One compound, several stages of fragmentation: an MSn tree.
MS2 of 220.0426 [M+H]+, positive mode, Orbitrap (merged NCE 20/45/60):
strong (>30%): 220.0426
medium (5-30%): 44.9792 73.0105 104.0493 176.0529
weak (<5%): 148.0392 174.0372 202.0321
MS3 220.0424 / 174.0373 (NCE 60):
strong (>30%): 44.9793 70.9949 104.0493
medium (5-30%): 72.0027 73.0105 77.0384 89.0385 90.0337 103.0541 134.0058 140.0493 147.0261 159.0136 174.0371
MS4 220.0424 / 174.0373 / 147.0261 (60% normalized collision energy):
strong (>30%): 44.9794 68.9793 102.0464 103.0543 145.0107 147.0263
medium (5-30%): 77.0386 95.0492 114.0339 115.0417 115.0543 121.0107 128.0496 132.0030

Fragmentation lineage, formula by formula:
C11H10NO2S+, minus CH2O2 gives C10H8NS+, minus CHN gives C9H7S+
Formula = C11H9NO2S
Smiles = c1cc(-c2nc(C)cs2)ccc1C(=O)O
